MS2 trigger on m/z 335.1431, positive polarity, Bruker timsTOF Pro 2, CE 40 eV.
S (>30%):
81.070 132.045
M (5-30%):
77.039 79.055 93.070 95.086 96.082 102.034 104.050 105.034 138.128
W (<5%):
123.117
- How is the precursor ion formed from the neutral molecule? [M+H]+
- Identify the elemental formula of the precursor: C17H23N2O3S+
- Identify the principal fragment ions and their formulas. 132.045 C8H6NO+; 81.070 C6H9+; 77.039 C6H5+
- Loss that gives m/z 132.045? C9H17NO2S
- Predicted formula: C17H22N2O3S
- From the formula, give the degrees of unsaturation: 8
- Present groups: sulfonamide; benzene ring; pyrrolidine
- SMILES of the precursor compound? O=S(=O)(Cc1noc2ccccc12)N1CCCC1C1CCCC1
